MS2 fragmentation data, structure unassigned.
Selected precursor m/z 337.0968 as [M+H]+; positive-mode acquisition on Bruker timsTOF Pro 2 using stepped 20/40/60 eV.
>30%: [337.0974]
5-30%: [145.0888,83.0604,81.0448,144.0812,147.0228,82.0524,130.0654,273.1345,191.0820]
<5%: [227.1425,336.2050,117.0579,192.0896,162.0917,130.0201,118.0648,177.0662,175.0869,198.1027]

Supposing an [M+H]+ ion, M works out to 337.0968 - 1.0073 = 336.0895 Da.
Within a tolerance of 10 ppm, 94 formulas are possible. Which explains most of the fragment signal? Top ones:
C12H10F2N8O2 +0.1 ppm, 86%
C14H16N4O4S +0.9 ppm, 95%
C11H17FN4O5S -2.5 ppm, 88%
Scoring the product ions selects C14H16N4O4S (mass error +0.9 ppm, RDBE 9).
Fragment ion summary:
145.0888 C10H11N+, loss of C4H6N3O4S
144.0812 C10H10N+, loss of C4H7N3O4S
83.0604 C4H7N2+, loss of C10H10N2O4S
82.0524 C4H6N2+, loss of C10H11N2O4S
81.0448 C4H5N2+, loss of C10H12N2O4S
Substructures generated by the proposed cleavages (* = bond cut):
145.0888 *c1ccc2c(c1)CCCCN2*
144.0812 *c1ccc2c(c1)CCCCN2*
83.0604 *c1ccnn1C
82.0524 *c1ccnn1C
ID: Cn1nccc1S(=O)(=O)N1CCCCc2cc([N+](=O)[O-])ccc21  FORMULA: C14H16N4O4S
